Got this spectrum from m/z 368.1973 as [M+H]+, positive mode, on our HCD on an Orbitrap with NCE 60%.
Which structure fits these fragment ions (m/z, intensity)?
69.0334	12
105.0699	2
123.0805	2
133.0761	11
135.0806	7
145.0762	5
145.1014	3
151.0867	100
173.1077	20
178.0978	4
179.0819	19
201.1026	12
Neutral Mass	367.1896
Fragments	201.1026 C12H13N2O+; 178.0978 C9H12N3O+; 173.1077 C11H13N2+; 151.0867 C8H11N2O+; 145.0762 C9H9N2+; 135.0806 C9H11O+; 133.0761 C8H9N2+; 69.0334 C4H5O+
Formula	C21H25N3O3
Smiles	Cc1ccc(OCCCC(=O)N2CCCc3ccc(C(N)=O)nc32)cc1C
